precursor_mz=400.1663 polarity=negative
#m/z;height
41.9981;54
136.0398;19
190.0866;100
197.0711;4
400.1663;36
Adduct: [M-H]-
Candidate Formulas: C14H21F2N9O3 (+0.1 ppm), C24H23N3O3 (-0.9 ppm), C9H21F6N9O2 (+3.3 ppm), C15H32ClN3O5S (-3.8 ppm); 52 CHNOPSFCl formulas within 5 ppm
Formula: C24H23N3O3
Fragments: 190.0866 C11H12NO2-; 136.0398 C7H6NO2-; 41.9981 CNO-
Diagnostic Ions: 41.9981 = cyanate
Smiles: O=C(Nc1ccc(CNC(=O)c2ccccc2OCC2CC2)cc1)c1ccncc1
Instrument: Orbitrap ID-X
Collision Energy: 30% (normalized)
